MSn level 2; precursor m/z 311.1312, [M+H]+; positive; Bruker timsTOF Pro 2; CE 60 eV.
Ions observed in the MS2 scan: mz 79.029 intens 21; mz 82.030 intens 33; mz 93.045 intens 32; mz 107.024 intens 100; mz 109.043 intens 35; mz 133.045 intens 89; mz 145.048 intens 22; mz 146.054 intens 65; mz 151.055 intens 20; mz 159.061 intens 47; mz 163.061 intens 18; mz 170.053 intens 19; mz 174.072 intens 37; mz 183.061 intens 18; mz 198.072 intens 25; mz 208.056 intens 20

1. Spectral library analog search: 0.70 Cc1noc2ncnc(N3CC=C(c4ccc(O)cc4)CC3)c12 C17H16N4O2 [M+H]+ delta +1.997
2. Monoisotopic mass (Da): 310.1230
3. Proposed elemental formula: C17H15FN4O
4. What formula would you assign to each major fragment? 174.072 C11H9FN+; 163.061 C7H7N4O+; 159.061 C11H8F+; 146.054 C10H7F+; 133.045 C9H6F+
5. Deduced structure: Cc1noc2ncnc(N3CC=C(c4ccccc4F)CC3)c12
